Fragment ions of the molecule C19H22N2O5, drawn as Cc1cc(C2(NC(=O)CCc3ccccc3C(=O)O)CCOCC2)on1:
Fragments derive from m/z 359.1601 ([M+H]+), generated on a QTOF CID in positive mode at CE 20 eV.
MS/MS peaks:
# major [above 30% of base peak]
166.0867 / 176.0711
# moderate [5-30%]
100.0764 / 136.0764 / 148.0761 / 149.0601 / 159.0445 / 177.0607 / 183.1133 / 194.0817
# minor [below 5%]
131.0496 / 341.1511
Ion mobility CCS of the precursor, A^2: 182.7
